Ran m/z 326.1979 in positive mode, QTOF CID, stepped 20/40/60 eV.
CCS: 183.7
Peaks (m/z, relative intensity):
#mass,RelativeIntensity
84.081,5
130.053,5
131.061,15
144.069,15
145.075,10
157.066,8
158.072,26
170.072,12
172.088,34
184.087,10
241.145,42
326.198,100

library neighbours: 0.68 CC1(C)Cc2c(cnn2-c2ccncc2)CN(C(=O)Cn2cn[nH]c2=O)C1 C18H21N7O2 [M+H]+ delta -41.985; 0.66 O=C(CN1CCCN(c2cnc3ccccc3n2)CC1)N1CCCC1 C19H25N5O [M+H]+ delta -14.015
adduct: [M+H]+
formula: C18H23N5O
rdbe: 10
groups: amide, tertiary amine, pyridine, piperazine
smiles: CC(C(=O)NC1CC1)N1CCN(c2ccnc3ccncc23)CC1
